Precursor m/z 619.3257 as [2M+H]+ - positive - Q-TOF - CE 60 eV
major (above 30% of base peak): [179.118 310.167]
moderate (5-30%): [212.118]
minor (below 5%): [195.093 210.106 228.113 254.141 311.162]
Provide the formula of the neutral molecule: C17H19N5O. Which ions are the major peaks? 310.167 C17H20N5O+, 212.118 C13H14N3+, 179.118 C10H15N2O+. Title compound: 3-[(3aR,6aR)-3a-(5-ethyl-1,3,4-oxadiazol-2-yl)-octahydrocyclopenta[c]pyrrol-2-yl]pyridine-4-carbonitrile. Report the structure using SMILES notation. CCc1nnc(C23CCCC2CN(c2cnccc2C#N)C3)o1.
